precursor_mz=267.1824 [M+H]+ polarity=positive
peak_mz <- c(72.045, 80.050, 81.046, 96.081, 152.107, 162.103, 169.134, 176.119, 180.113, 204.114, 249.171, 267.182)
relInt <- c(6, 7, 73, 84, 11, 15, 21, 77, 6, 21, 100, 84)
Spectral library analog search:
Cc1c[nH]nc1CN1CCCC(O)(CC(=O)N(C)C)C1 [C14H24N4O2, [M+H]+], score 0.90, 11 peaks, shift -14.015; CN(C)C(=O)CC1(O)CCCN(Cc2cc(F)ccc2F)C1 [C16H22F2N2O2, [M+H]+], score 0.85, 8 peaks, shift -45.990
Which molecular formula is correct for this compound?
C13H22N4O2
Top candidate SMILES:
CN(C)C(=O)CC1(O)CCCN(Cc2cc[nH]n2)C1
Name:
2-{3-hydroxy-1-[(1H-pyrazol-3-yl)methyl]piperidin-3-yl}-N,N-dimethylacetamide
Instrument:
Bruker timsTOF Pro 2
Collision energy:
stepped 20/40/60 eV
CCS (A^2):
161.9
